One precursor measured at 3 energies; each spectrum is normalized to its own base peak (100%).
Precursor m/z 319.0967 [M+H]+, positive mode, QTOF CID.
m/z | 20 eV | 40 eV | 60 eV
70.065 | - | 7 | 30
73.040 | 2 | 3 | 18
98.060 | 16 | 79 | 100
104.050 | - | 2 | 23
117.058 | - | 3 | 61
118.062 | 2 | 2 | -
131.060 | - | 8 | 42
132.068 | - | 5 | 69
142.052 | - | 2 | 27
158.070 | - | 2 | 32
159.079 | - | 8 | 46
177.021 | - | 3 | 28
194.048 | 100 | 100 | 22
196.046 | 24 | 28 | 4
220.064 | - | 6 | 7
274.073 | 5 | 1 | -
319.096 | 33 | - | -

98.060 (C5H8NO+) becomes the base peak at high energy, while 194.048 (C9H9ClN3+) holds that role at low energy.
{"fragments": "194.048 C9H9ClN3+; 177.021 C9H6ClN2+; 158.070 C9H8N3+; 142.052 C9H6N2+; 98.060 C5H8NO+; 73.040 C2H5N2O+; 70.065 C4H8N+", "formula": "C15H15ClN4O2", "smiles": "O=C1CCCC(C(=O)Nc2ccn(-c3ccccc3Cl)n2)N1"}
